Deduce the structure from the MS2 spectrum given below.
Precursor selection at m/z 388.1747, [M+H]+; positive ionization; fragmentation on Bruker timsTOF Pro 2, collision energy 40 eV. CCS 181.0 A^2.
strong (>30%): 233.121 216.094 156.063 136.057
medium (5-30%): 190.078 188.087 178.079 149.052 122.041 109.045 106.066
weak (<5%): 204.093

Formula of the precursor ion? C20H21F3N5+
Name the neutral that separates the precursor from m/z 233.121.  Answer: C8H7F2N
Which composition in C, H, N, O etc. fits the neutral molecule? C20H20F3N5
What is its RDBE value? 12
Deduced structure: CC(NC1CCc2nnc(-c3ccc(F)cc3)n2C1)c1ccc(C(F)F)nc1
